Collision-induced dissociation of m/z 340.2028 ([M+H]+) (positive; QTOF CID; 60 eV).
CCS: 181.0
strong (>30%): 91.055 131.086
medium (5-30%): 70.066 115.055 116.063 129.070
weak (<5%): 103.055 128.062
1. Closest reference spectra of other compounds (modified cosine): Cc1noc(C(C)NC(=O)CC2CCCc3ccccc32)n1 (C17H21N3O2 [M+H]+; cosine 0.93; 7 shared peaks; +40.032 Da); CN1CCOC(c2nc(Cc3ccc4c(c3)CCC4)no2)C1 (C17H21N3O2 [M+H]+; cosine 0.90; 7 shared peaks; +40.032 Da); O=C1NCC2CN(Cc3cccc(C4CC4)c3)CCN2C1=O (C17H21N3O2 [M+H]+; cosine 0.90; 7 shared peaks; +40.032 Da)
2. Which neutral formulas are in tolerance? C15H28F3N3S (-0.2 ppm), C20H25N3O2 (+2.5 ppm), C10H23F2N9O2 (+3.7 ppm), C16H31ClFNO3 (-6.3 ppm); 29 CHNOPSFCl formulas within 10 ppm
3. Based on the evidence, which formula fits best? C20H25N3O2
4. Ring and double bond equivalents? 10
5. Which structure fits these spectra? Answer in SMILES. CC(C)c1nc(C2CCCN2C(=O)C2CCCc3ccccc32)no1
